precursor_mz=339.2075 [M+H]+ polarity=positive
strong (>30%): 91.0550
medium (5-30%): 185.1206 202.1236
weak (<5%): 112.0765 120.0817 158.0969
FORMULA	C21H26N2O2
PRECURSOR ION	C21H27N2O2+
GROUPS	amide; alcohol; tertiary amine; benzene ring; pyrrolidine
SMILES	Cc1ccc(CO)cc1NC(=O)CC1CCN(Cc2ccccc2)C1
INSTRUMENT	Bruker timsTOF Pro 2
COLLISION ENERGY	40 eV
CCS	189.8
